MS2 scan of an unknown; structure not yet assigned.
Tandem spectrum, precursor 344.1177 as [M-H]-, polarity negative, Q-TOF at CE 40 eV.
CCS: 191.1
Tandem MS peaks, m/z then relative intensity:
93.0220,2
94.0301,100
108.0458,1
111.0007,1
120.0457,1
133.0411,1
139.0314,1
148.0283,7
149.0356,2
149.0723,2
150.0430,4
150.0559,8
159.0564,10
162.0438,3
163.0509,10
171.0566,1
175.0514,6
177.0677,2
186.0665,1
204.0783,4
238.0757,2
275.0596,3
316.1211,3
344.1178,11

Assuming [M-H]-, subtracting the adduct gives 344.1177 + 1.0073 = 345.1250 Da for the neutral.
Elemental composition C18H20ClN3O2 (+1.7 ppm, RDBE 10), picked from 64 formulas within 10 ppm.
Annotated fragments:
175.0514 C9H7N2O2-, loss of C9H12ClN
163.0509 C8H7N2O2-, loss of C10H12ClN
159.0564 C9H7N2O-, loss of C9H12ClNO
150.0559 C8H8NO2-, loss of C10H11ClN2
94.0301 C5H4NO-, loss of C13H15ClN2O
Hit: 6-{4-[1-(4-chlorophenyl)ethyl]piperazine-1-carbonyl}-1,2-dihydropyridin-2-one, C18H20ClN3O2, CC(c1ccc(Cl)cc1)N1CCN(C(=O)c2cccc(=O)[nH]2)CC1
Alternative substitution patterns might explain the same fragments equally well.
